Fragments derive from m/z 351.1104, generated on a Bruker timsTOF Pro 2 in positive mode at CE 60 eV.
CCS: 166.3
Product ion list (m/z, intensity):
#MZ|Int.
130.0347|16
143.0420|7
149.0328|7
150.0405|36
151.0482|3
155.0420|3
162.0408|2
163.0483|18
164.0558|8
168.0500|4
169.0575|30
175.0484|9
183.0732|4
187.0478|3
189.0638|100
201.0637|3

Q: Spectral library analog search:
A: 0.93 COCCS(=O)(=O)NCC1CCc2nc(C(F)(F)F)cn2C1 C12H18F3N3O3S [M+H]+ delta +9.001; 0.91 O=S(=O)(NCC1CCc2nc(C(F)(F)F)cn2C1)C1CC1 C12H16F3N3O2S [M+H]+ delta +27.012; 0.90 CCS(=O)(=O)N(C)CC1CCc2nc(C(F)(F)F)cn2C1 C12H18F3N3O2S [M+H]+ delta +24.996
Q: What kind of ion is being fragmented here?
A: [M+H]+
Q: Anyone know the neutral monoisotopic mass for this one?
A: 350.1024
Q: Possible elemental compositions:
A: C13H17F3N4O2S (+2.0 ppm), C8H18ClF3N8S (+4.4 ppm), C9H24FN4O3PS2 (+5.6 ppm), C8H24ClN6O3PS (-7.3 ppm); 109 CHNOPSFCl formulas within 10 ppm
Q: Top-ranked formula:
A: C13H17F3N4O2S
Q: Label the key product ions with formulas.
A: 189.0638 C8H8F3N2+; 175.0484 C7H6F3N2+; 169.0575 C8H7F2N2+; 163.0483 C6H6F3N2+; 149.0328 C5H4F3N2+
Q: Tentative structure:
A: N#CCCCS(=O)(=O)NCC1CCc2nc(C(F)(F)F)cn2C1
